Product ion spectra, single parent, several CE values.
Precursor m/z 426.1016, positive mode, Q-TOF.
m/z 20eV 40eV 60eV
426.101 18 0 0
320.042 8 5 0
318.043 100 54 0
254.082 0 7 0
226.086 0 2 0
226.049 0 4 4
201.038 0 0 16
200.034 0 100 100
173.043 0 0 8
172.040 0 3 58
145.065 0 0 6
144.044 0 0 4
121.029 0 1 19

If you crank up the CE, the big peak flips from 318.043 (C15H12NO5S+) to 200.034 (C11H6NO3+).
Question: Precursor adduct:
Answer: [M+H]+
Question: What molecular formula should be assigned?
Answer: C22H19NO6S
Question: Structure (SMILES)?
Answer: c12ccccc1c(=O)c1c(o2)C(=O)N(C2CCS(=O)(=O)C2)C1c1ccc(OC)cc1
Question: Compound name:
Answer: 2-(1,1-dioxo-1lambda6-thiolan-3-yl)-1-(4-methoxyphenyl)-1H,2H,3H,9H-chromeno[2,3-c]pyrrole-3,9-dione
